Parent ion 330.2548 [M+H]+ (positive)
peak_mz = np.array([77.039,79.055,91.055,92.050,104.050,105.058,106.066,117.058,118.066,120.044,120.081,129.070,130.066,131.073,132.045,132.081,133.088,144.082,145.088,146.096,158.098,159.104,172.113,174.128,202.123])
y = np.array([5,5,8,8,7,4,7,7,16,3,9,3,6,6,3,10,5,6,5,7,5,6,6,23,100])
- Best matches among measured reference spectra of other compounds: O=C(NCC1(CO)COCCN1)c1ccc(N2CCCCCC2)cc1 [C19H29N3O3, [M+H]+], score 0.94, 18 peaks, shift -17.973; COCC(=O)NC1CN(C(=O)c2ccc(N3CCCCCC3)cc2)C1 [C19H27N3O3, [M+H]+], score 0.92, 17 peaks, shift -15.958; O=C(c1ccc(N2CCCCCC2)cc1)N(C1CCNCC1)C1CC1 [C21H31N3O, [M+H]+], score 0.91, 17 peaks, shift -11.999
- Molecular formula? C20H31N3O
- Which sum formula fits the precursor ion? C20H32N3O+
- Major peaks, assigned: 202.123 C13H16NO+; 174.128 C12H16N+; 132.081 C9H10N+; 120.081 C8H10N+; 118.066 C8H8N+
- Report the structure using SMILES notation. CCCN(C(=O)c1ccc(N2CCCCCC2)cc1)C1CCNC1
- Identify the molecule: 4-(azepan-1-yl)-N-propyl-N-(pyrrolidin-3-yl)benzamide
- Instrument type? Bruker timsTOF Pro 2
- Energy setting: 60 eV
- Collision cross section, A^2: 191.3
